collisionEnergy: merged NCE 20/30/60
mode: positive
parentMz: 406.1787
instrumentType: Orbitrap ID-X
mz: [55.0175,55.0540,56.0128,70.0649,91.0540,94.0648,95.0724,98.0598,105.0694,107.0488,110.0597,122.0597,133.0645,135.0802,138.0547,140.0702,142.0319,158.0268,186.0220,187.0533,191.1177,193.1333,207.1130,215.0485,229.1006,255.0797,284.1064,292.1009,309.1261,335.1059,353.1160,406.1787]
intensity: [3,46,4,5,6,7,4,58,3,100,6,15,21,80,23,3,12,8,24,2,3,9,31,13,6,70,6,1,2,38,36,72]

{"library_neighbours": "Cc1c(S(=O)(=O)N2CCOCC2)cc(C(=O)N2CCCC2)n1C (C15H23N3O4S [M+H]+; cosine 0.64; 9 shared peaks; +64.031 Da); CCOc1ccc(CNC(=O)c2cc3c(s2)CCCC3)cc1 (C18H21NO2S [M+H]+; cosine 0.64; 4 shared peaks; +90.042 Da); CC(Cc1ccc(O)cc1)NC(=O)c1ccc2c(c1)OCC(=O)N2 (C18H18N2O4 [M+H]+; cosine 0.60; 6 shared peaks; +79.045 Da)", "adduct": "[M+H]+", "formula": "C20H27N3O4S", "fragments": "255.0797 C11H15N2O3S+, 135.0802 C9H11O+, 107.0488 C7H7O+", "smiles": "CCOc1ccc(CNS(=O)(=O)c2cc(C(=O)N3CCCC3)n(C)c2C)cc1", "name": "N-[(4-ETHOXYPHENYL)METHYL]-1,2-DIMETHYL-5-(PYRROLIDINE-1-CARBONYL)-1H-PYRROLE-3-SULFONAMIDE"}
